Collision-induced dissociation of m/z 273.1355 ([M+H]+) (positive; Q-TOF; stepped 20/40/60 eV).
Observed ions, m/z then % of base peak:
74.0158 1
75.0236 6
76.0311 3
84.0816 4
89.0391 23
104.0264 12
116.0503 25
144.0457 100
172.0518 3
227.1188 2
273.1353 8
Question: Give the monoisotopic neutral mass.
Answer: 272.1273
Question: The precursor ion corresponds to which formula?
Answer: C14H17N4O2+
Question: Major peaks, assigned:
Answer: 144.0457 C9H6NO+, 116.0503 C8H6N+, 89.0391 C7H5+
Question: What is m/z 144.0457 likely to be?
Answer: C9H6NO+
Question: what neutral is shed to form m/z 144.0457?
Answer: C5H11N3O
Question: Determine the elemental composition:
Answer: C14H16N4O2
Question: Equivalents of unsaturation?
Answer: 9
Question: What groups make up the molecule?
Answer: amide, alcohol, benzene ring, pyrrolidine
Question: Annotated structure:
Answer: O=C(c1ccc(-n2ccnn2)cc1)N1CCCC1CO
